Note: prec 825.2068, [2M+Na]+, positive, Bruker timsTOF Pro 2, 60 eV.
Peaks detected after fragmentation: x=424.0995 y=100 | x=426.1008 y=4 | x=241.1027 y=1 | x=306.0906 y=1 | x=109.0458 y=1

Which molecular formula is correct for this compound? C21H20FNO4S. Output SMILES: Cc1c(C(=O)N(Cc2ccccc2F)C2CCS(=O)(=O)C2)oc2ccccc12.
